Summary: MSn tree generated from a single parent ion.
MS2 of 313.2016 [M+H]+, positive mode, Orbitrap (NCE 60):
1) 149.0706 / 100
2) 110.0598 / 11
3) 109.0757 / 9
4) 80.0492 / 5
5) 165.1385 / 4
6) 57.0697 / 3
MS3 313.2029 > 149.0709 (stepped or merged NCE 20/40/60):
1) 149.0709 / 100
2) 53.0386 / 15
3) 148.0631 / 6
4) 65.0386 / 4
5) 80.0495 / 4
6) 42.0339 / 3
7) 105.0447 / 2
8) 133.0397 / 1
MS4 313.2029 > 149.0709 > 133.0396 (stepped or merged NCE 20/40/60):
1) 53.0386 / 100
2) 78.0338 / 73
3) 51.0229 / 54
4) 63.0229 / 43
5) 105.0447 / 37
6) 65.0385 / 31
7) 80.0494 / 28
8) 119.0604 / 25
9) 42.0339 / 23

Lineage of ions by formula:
C18H25N4O+ -(C10H16N2)-> C8H9N2O+ -(CH4)-> C7H5N2O+
Q: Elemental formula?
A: C18H24N4O
Q: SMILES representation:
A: Cc1cc(NC(=O)N(Cc2ccccn2)CC(C)C)cc(C)n1
